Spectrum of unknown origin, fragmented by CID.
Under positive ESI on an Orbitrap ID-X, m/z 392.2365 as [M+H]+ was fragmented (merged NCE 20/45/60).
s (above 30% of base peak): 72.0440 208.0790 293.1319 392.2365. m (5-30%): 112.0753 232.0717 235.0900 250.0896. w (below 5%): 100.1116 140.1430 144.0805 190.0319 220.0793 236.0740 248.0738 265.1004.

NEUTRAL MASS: 391.2293
PRECURSOR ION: C21H34N3O2S+
FRAGMENTS: 293.1319 C15H21N2O2S+, 235.0900 C12H15N2OS+, 208.0790 C11H14NOS+, 112.0753 C6H10NO+, 72.0440 C3H6NO+
FORMULA: C21H33N3O2S
RDBE: 7
SMILES: CC1CCN(CCCNC(=O)C2CCc3sc(C(=O)N(C)C)cc3C2)CC1
NAME: N2,N2-DIMETHYL-N5-[3-(4-METHYLPIPERIDIN-1-YL)PROPYL]-4,5,6,7-TETRAHYDRO-1-BENZOTHIOPHENE-2,5-DICARBOXAMIDE
